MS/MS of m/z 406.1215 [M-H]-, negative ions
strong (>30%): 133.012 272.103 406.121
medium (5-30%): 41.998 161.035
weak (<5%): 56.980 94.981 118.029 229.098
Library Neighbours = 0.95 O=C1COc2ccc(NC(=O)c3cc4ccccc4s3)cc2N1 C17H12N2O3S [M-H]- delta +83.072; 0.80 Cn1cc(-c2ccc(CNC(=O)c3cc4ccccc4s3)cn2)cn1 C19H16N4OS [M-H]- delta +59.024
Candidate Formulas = C19H25ClF3NOS (-2.4 ppm), C15H31Cl2NO5S (-3.0 ppm), C19H31Cl2NS2 (+3.1 ppm), C22H21N3O3S (-3.9 ppm); 81 CHNOPSFCl formulas within 5 ppm
Formula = C22H21N3O3S
Fragments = 272.103 C14H14N3O3-; 161.035 C8H5N2O2-; 133.012 C8H5S-; 41.998 CNO-
Name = ANA-12
Smiles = c12ccccc1sc(C(=O)Nc1ccccc1C(=O)NC1CCCCNC1=O)c2
Instrument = Orbitrap ID-X
Collision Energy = NCE 20/30/60 merged
